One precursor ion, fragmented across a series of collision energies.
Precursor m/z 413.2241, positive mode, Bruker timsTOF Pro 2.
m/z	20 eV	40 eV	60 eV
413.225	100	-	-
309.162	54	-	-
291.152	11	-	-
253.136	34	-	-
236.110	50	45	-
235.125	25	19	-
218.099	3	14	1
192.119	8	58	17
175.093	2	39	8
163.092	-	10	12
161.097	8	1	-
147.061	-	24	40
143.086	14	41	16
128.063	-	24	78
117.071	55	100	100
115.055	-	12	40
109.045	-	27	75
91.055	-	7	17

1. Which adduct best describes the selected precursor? [M+H]+
2. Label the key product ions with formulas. 309.162 C16H22FN2O3+, 291.152 C16H20FN2O2+, 253.136 C13H18FN2O2+, 236.110 C13H15FNO2+, 235.125 C13H16FN2O+, 218.099 C13H13FNO+, 192.119 C12H15FN+, 175.093 C12H12F+
3. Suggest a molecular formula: C24H29FN2O3
4. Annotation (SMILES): O=C(NC1CCOC(c2ccccc2)C1)N1CCC(O)(Cc2ccc(F)cc2)CC1
